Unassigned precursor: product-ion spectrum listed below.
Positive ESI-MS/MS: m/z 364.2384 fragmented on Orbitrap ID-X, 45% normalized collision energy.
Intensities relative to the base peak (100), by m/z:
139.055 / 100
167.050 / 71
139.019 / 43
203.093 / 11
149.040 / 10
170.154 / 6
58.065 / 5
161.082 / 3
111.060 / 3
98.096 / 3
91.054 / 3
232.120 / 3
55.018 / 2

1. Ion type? [M+H]+
2. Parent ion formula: C20H31FN3O2+
3. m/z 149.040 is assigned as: C9H6FO+
4. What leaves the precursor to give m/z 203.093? C8H18FN2
5. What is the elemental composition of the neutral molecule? C20H30FN3O2
6. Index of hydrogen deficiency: 7
7. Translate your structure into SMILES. CCOc1c(F)cccc1C(=O)N1CCC(CN2CCN(C)CC2)CC1
